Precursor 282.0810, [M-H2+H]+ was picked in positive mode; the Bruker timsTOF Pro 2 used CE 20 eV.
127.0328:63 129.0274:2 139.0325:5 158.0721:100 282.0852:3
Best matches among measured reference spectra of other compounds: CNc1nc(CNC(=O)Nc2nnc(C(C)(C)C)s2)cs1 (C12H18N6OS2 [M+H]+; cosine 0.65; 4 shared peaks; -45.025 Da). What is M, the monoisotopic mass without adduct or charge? 283.0892. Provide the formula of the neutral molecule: C14H13N5S. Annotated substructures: benzene ring, thiazole. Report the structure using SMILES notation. Nc1nc2c(s1)CN(c1cnc3ccccc3n1)CC2.
